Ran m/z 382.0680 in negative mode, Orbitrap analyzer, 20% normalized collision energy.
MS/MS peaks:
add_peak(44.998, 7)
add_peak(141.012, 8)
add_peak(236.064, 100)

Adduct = [M+HCOO]-
Neutral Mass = 337.0697
Candidate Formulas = C13H7F4N7 (-0.3 ppm), C15H13F2N3O2S (+0.4 ppm), C10H21Cl2NO7 (+0.9 ppm), C13H15F3NO4P (+2.1 ppm), C13H18F2NO3PS (-4.5 ppm); 47 CHNOPSFCl formulas within 5 ppm
Formula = C15H13F2N3O2S
Fragments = 141.012 C5H5N2OS-
Smiles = Cc1cc(=O)n2c(n1)SCC2CC(=O)Nc1ccc(F)c(F)c1
